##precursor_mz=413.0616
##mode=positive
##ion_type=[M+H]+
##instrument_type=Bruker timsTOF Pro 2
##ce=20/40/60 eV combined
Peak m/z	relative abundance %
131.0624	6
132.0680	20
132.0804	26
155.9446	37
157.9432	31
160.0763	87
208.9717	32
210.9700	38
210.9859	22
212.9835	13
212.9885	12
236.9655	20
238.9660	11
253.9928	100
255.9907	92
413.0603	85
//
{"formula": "C19H17BrN4O2", "smiles": "c1c(C(C)NC(=O)c2c(C)nc3ccc(Br)cn23)ccc2c1CC(=O)N2"}
